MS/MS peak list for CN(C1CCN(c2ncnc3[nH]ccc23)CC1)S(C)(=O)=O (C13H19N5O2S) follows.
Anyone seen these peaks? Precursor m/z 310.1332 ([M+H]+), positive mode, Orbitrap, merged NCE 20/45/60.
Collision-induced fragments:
mz = 310.1334,147.0663,201.1134,202.1086,161.0819,173.0820,162.0898,148.0741,216.1244,174.0899,175.0977,84.0805
Rel. Int. = 100,49,21,14,11,7,6,3,3,3,3,2
assignment = C13H20N5O2S+,C7H7N4+,C11H13N4+,C10H12N5+,C8H9N4+,C9H9N4+,C8H10N4+,C7H8N4+,C11H14N5+,C9H10N4+,C9H11N4+,C5H10N+
